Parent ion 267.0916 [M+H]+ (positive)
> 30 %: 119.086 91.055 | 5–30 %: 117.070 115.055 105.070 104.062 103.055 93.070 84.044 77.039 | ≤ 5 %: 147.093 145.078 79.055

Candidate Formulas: C11H14N4O2S (+2.2 ppm), C9H16FN2O4P (+4.3 ppm), C13H12F2N2O2 (-8.9 ppm); 24 CHNOPSFCl formulas within 10 ppm
Formula: C11H14N4O2S
Fragments: 119.086 C9H11+, 117.070 C9H9+, 105.070 C8H9+, 104.062 C8H8+, 103.055 C8H7+
Diagnostic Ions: 77.039 = phenyl
Smiles: N(c1ncn[nH]1)S(=O)(=O)c1c(C)cc(C)cc1C
Instrument: Bruker timsTOF Pro 2
Collision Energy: 40 eV
Ccs: 160.7
